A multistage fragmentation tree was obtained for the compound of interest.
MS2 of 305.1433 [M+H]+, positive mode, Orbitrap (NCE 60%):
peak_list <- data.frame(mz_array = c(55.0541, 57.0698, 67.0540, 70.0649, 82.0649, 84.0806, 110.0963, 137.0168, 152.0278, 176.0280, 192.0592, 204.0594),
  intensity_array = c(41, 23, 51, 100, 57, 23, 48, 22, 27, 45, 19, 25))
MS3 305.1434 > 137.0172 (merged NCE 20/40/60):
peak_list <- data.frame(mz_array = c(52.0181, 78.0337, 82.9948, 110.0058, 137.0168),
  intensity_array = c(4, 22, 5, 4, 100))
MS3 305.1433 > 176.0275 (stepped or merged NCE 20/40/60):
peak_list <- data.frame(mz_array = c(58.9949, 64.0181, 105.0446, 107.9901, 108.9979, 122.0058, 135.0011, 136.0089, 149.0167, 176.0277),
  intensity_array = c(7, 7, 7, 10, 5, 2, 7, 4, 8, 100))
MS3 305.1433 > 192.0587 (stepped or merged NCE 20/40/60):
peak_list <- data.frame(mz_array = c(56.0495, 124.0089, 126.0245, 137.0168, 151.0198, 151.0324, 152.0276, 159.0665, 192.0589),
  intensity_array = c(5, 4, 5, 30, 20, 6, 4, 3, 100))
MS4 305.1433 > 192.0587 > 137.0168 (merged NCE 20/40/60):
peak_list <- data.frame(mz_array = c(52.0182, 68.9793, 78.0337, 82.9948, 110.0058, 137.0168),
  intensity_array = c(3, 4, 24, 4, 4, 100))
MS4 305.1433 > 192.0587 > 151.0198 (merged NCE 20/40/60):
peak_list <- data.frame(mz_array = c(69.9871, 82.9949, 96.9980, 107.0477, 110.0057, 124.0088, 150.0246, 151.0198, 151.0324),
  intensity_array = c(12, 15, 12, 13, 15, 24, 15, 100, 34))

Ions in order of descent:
C15H21N4OS+ -(C9H16N2O)-> C6H5N2S+
C15H21N4OS+ -(C7H15NO)-> C8H6N3S+
C15H21N4OS+ -(C6H11NO)-> C9H10N3S+ -(C3H5N)-> C6H5N2S+
C15H21N4OS+ -(C6H11NO)-> C9H10N3S+ -(C3H5)-> C6H5N3S+
1. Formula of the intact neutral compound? C15H20N4OS
2. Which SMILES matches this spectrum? N(c1nc2cnccc2s1)C1CCN(C2CCOCC2)C1
